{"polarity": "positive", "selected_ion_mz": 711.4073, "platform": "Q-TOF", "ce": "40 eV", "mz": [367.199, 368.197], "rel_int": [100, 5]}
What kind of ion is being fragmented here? [2M+Na]+
State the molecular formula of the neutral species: C20H28N2O3
Formula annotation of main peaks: 367.199 C20H28N2NaO3+
